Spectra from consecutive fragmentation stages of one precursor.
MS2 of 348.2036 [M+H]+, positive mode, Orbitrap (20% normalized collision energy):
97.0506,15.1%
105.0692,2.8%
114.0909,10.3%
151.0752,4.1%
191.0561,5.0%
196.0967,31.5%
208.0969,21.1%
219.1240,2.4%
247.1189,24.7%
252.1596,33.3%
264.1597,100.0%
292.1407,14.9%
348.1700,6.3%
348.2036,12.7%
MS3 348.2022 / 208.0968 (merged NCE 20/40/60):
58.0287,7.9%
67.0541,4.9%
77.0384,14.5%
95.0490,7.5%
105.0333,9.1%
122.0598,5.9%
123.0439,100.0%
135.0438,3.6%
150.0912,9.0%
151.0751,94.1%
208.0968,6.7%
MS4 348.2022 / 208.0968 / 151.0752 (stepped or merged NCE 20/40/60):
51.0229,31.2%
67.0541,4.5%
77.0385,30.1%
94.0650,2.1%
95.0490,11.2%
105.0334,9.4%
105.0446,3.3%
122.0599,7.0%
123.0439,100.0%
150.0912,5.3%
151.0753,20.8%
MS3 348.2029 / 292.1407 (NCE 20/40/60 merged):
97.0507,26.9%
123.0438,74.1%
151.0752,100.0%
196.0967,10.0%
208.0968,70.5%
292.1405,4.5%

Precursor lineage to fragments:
C17H26N5O3+, minus C6H12N4 gives C11H14NO3+, minus C2H3NO gives C9H11O2+
C17H26N5O3+, minus C4H8 gives C13H18N5O3+
Formula: C17H25N5O3
Smiles: CCOc1cc(CNc2ncn[nH]2)ccc1OCC(=O)NC(C)(C)C
